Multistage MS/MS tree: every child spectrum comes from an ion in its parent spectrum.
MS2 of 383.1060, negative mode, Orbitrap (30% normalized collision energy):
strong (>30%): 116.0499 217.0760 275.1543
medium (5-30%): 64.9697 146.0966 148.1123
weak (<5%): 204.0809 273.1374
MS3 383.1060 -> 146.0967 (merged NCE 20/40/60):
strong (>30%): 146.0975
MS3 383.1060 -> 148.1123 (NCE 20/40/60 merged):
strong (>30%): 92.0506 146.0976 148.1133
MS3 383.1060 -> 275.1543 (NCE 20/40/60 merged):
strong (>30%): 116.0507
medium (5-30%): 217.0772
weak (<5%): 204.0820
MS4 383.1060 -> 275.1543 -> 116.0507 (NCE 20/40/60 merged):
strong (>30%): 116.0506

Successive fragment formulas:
C20H19N2O4S- -(C10H7NO4S)-> C10H12N-
C20H19N2O4S- -(C10H5NO4S)-> C10H14N-
1. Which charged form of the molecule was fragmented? [M-H]-
2. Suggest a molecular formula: C20H20N2O4S
3. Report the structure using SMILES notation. CCCCN(c1ccccc1C(=O)O)S(=O)(=O)c1cccc2cccnc12
